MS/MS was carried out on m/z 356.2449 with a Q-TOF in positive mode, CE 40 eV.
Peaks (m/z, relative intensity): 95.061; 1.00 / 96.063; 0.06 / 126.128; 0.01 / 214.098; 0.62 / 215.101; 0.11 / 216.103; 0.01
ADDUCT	[M+H]+
FORMULA	C20H29N5O
FRAGMENTS	214.098 C12H12N3O+; 95.061 C5H7N2+
SMILES	N(CC1CCCCN(C)C1)C(=O)c1ccc(NCc2cnn(C)c2)cc1
NAME	4-{[(1-methyl-1H-pyrazol-4-yl)methyl]amino}-N-[(1-methylazepan-3-yl)methyl]benzamide
